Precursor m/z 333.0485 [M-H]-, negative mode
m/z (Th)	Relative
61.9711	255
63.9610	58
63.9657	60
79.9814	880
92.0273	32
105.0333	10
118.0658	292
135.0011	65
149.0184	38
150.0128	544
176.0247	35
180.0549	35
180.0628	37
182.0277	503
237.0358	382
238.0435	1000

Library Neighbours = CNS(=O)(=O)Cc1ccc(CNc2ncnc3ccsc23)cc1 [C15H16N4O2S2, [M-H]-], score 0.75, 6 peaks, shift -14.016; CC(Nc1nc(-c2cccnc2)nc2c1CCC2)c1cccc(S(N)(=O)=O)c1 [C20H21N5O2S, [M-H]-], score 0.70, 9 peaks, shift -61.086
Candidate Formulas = C14H14N4O2S2 (-0.1 ppm), C21H12ClFO (-0.9 ppm), C12H15ClN2O7 (-3.0 ppm), C11H16Cl2N6S (+7.1 ppm); 110 CHNOPSFCl formulas within 10 ppm
Formula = C14H14N4O2S2
Smiles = CC(Nc1ncnc2ccsc12)c1cccc(S(N)(=O)=O)c1
Instrument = Bruker timsTOF Pro 2
Collision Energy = 60 eV
Ccs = 175.3
